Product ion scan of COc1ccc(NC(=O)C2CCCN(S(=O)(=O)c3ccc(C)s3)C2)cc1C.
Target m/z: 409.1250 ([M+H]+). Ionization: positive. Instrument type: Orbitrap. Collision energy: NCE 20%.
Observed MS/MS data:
138.091 28 C8H12NO+
192.084 12
208.079 5
244.046 65 C10H14NO2S2+
272.041 100 C11H14NO3S2+
290.052 8
311.107 5
409.126 16 C19H25N2O4S2+
